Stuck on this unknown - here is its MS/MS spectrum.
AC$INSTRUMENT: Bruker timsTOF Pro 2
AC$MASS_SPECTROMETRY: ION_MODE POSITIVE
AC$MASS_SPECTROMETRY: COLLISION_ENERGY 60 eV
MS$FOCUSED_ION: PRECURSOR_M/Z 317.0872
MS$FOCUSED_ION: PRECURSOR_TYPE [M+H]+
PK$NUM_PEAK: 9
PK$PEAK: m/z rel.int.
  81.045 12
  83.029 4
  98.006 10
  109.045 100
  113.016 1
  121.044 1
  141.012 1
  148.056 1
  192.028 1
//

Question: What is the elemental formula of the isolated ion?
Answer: C15H14FN4OS+
Question: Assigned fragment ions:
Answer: 109.045 C7H6F+, 98.006 C4H4NS+, 81.045 C4H5N2+
Question: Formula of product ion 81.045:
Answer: C4H5N2+
Question: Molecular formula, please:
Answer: C15H13FN4OS
Question: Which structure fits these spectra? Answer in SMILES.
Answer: O=C(NCc1cc[nH]n1)c1cnc(Cc2ccc(F)cc2)s1
